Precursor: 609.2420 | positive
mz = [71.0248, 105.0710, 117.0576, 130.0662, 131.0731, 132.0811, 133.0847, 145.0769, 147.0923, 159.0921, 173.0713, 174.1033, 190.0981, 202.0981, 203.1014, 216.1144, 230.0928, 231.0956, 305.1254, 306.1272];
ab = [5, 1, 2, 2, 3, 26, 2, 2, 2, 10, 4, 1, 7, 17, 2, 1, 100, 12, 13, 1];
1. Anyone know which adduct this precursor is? [2M+H]+
2. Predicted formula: C14H16N4O4
3. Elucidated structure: Cc1ccc(C)c(-n2cnc(=O)n2CC(=O)NCC(=O)O)c1
4. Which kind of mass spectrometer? Bruker timsTOF Pro 2
5. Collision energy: 60 eV
6. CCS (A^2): 240.0
